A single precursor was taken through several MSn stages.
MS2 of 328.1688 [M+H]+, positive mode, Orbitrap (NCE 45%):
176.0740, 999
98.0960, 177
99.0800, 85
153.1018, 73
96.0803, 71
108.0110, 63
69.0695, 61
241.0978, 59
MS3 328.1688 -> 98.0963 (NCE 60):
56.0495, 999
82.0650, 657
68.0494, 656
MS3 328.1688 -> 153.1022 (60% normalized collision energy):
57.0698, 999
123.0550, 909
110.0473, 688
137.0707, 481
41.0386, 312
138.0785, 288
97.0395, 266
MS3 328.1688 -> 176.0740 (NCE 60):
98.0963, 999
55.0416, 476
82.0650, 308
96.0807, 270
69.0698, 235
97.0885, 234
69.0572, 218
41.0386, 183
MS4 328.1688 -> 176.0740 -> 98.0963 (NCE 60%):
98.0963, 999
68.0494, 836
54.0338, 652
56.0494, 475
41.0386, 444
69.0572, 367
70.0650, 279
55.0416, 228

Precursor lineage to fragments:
C15H26N3O3S+ -(C9H14N2O3S)-> C6H12N+
C15H26N3O3S+ -(C7H13NO2S)-> C8H13N2O+
C15H26N3O3S+ -(C8H12N2O)-> C7H14NO2S+ -(CH2O2S)-> C6H12N+
FORMULA: C15H25N3O3S
SMILES: CC(C)(C)c1ccc(=O)n(CC2CCN(S(C)(=O)=O)CC2)n1
